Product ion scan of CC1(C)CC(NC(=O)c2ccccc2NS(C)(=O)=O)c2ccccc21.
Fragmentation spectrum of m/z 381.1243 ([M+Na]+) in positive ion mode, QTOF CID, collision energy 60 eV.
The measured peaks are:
S (above 30% of base peak) at m/z 91.0545, 117.0693, 145.1029.
M (5-30%) at m/z 65.0397, 79.0537, 103.0544, 103.0564, 105.0693, 105.0720, 127.0549, 129.0692, 130.0795, 130.0847, 143.0827, 143.0867, 143.1075.
W (below 5%) at m/z 103.0524, 115.0569, 116.0639, 129.0723.
